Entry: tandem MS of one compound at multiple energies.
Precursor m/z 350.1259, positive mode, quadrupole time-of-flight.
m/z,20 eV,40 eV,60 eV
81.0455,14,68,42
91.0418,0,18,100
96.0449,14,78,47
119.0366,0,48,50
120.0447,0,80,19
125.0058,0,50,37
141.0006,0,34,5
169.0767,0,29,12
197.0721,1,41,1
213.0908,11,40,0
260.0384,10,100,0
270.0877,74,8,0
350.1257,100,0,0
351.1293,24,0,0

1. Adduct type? [M+H]+
2. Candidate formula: C18H15N5O3
3. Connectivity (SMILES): O=C(NCc1ncc[nH]1)c1cc(-c2ccco2)nc2onc(C3CC3)c12
